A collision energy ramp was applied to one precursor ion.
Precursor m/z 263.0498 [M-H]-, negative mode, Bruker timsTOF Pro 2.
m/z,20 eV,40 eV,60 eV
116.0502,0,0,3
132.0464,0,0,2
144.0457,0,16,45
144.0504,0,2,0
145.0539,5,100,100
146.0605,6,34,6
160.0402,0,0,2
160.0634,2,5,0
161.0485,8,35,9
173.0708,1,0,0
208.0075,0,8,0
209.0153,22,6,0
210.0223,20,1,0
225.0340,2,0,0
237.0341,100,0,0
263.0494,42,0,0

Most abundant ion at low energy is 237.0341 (C10H9N2O3S-); at high energy it is 145.0539 (C9H7NO-).
fragments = 237.0341 C10H9N2O3S-, 210.0223 C9H8NO3S-, 209.0153 C9H7NO3S-, 145.0539 C9H7NO-, 144.0457 C9H6NO-
formula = C12H12N2O3S
smiles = C#CCNS(=O)(=O)c1ccc2c(c1)CCC(=O)N2
